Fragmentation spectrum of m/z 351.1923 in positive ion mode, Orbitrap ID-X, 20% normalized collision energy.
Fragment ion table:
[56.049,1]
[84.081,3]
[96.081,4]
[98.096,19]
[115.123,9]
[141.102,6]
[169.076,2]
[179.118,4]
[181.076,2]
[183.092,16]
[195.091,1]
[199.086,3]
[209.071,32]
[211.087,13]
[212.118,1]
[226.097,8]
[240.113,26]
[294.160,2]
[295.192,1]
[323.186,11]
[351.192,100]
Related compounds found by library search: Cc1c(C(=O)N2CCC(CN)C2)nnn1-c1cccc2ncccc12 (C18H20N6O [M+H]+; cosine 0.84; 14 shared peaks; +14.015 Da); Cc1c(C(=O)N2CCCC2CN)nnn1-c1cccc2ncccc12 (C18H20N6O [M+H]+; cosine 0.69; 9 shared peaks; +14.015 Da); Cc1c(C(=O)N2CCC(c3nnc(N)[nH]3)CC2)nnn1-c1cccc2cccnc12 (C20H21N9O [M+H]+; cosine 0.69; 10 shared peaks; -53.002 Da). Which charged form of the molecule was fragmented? [M+H]+. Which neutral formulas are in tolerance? C19H22N6O (-1.4 ppm), C17H32FO2PS (+1.6 ppm), C21H31ClS (+4.4 ppm), C13H27ClN6O3 (+4.9 ppm); 20 CHNOPSFCl formulas within 5 ppm. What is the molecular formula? C19H22N6O. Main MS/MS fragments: 141.102 C7H13N2O+; 115.123 C6H15N2+; 98.096 C6H12N+; 96.081 C6H10N+. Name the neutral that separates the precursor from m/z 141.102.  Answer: C12H10N4. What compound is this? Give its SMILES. Cc1c(C(=O)N2CCC(C)(CN)C2)nnn1-c1ccc2ncccc2c1.
